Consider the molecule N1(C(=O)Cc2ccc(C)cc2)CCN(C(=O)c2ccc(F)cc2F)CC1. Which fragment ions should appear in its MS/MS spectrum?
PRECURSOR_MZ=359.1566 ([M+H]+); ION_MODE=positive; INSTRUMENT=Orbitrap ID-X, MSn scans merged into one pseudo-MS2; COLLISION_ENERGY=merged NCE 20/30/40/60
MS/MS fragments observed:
     mass  Relative       Ion
=============================
  63.0228        40
  79.0541         6     C6H7+
 105.0697        29     C8H9+
 131.0301        14
 141.0145       100  C7H3F2O+
 141.0256        25
 184.0568        30 C9H8F2NO+
 227.0989        48 C11H13F2N2O+
